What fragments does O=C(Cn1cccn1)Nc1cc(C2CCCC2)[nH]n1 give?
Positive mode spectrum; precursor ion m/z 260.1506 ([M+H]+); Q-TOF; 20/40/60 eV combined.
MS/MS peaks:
81.0448 (64), 84.0556 (14), 96.0561 (14), 152.1188 (67), 164.1187 (32), 192.1137 (100), 242.1407 (12), 260.1516 (100)
